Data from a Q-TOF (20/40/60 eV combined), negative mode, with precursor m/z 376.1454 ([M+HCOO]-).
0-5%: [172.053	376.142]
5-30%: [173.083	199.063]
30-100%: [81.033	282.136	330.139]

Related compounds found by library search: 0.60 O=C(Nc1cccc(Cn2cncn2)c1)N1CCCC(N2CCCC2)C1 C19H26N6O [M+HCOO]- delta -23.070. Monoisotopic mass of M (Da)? 331.1467. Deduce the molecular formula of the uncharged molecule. C16H21N5OS. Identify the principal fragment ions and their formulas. 330.139 C16H20N5OS-; 282.136 C15H16N5O-; 173.083 C9H9N4-. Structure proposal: CSC1(CNC(=O)Nc2cnn(Cc3ccccn3)c2)CCC1. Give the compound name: 3-{[1-(methylsulfanyl)cyclobutyl]methyl}-1-{1-[(pyridin-2-yl)methyl]-1H-pyrazol-4-yl}urea.
